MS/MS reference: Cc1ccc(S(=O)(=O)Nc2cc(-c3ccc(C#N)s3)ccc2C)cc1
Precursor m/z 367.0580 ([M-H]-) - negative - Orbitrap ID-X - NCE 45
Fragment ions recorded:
155.0171:100[C7H7O2S-] 107.0500:5 91.0550:13[C7H7-] 63.9620:24[O2S-]
